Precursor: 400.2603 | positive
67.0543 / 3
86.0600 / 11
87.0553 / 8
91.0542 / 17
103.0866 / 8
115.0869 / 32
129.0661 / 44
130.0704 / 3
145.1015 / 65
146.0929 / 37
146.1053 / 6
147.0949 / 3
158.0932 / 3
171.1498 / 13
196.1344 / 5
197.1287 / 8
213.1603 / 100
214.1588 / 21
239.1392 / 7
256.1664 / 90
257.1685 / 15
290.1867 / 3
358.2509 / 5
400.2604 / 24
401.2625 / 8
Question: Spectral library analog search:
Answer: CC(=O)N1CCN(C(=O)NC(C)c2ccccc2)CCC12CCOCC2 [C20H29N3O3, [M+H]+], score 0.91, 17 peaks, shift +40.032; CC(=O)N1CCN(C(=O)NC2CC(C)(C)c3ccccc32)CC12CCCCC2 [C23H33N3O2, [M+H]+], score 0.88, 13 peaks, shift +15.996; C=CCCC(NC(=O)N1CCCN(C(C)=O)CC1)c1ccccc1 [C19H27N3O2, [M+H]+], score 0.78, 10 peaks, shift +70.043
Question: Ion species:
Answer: [M+H]+
Question: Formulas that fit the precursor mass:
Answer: C23H33N3O3 (+2.1 ppm), C19H39ClFNO4 (-5.4 ppm), C13H37N9OS2 (-8.1 ppm); 46 CHNOPSFCl formulas within 10 ppm
Question: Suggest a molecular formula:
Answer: C23H33N3O3
Question: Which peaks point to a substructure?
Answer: 91.0542 = benzyl/tropylium
Question: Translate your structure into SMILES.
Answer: CC(=O)N1CCN(C(=O)NC(c2ccccc2)C2CCC2)CCC12CCOCC2
Question: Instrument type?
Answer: Bruker timsTOF Pro 2
Question: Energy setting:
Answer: 20 eV
Question: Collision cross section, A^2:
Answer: 192.9
